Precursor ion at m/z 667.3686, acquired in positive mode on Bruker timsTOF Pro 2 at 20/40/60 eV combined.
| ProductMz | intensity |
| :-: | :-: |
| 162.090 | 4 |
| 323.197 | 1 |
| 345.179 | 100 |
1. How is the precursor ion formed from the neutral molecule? [2M+Na]+
2. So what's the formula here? C17H26N2O4
3. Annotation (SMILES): Cc1noc(C)c1C(C)CC(=O)N1CCCCC1CCC(=O)O
